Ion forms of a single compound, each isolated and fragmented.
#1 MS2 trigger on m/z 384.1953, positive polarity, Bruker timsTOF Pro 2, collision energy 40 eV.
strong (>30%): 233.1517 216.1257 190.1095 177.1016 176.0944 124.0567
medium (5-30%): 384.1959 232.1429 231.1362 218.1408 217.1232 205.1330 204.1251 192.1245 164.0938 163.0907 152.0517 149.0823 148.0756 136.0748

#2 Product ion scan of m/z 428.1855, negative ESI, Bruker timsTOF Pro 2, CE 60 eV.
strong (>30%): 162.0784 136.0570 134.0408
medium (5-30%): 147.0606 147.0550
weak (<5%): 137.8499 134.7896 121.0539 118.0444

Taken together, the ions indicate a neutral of 383.1880 from 384.1953 as [M+H]+; 383.1873 from 428.1855 as [M+HCOO]-.
Question: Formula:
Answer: C19H22FN7O
Question: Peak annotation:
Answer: from the [M+HCOO]- precursor, 162.0784 C7H8N5-, 147.0606 C10H8F-, 147.0550 C8H7N2O-, 136.0570 C8H7FN-, 134.0408 C8H5FN-
Question: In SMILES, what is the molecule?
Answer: Cc1nc(N2CCN(C(C(N)=O)c3ccc(F)cc3)CC2)c2cnn(C)c2n1
Question: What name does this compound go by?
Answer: 2-(4-{1,6-dimethyl-1H-pyrazolo[3,4-d]pyrimidin-4-yl}piperazin-1-yl)-2-(4-fluorophenyl)acetamide
